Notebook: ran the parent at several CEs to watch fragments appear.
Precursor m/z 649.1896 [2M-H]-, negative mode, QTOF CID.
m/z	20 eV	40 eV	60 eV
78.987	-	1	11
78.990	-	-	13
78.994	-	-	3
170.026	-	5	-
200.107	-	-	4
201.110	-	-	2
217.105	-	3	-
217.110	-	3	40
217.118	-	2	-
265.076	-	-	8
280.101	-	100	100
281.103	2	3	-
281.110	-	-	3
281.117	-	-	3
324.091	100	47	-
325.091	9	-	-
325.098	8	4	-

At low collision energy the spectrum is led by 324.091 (C15H18NO5S-); at high energy, 280.101 (C14H18NO3S-) takes over.
Fragments: 324.091 C15H18NO5S-, 280.101 C14H18NO3S-, 78.987 CH3O2S-
Formula: C15H19NO5S
Smiles: CC(CC(=O)Nc1cc(C(=O)O)cc(S(C)(=O)=O)c1)C1CC1
